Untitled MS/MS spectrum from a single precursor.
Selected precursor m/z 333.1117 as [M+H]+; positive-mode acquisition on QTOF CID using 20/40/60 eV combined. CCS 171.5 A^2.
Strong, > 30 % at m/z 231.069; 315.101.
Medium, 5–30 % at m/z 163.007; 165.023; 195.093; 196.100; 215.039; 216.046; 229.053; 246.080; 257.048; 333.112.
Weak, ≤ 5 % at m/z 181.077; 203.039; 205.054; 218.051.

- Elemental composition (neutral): C16H17ClN4O2
- Tentative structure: Cc1noc(CC2(O)CCCN(c3cc(Cl)ccc3C#N)C2)n1
- Compound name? 4-chloro-2-{3-hydroxy-3-[(3-methyl-1,2,4-oxadiazol-5-yl)methyl]piperidin-1-yl}benzonitrile
